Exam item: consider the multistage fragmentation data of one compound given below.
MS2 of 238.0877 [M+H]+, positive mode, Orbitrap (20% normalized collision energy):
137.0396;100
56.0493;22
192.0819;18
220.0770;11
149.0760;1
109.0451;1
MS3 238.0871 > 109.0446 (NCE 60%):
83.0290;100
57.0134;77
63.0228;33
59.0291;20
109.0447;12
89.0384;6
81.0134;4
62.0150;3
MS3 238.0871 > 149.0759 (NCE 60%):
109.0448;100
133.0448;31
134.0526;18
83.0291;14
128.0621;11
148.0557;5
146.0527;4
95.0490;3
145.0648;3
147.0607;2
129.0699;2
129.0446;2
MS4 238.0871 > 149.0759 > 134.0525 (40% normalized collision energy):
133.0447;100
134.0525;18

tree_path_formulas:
C12H13FNO3+ -(C5H7NO3)-> C7H6F+
formula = C12H12FNO3
smiles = Cc1cc(F)cc(C(=O)NC2(C(=O)O)CC2)c1
